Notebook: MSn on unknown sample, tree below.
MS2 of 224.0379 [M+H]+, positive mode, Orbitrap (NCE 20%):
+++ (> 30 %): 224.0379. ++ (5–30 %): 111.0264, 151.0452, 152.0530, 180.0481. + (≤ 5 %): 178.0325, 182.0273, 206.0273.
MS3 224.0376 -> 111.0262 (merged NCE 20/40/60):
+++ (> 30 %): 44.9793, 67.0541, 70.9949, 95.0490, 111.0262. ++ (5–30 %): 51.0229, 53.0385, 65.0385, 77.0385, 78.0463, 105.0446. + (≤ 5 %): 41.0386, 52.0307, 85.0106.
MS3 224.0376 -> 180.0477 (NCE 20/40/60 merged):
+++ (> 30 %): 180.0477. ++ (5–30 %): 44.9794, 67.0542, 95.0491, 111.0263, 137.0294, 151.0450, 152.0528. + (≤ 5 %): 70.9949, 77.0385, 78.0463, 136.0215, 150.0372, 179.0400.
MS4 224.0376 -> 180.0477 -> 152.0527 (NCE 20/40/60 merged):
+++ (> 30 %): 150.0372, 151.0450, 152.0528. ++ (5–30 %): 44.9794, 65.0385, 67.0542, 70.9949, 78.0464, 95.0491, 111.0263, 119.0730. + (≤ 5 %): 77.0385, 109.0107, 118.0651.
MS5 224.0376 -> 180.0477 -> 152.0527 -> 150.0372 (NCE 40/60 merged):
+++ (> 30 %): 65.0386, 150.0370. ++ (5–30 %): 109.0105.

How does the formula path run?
C10H10NO3S+ -(CO2)-> C9H10NOS+ -(CO)-> C8H10NS+ -(H2)-> C8H8NS+
Formula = C10H9NO3S
Smiles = Cc1nc(-c2cc(C(=O)O)oc2C)cs1
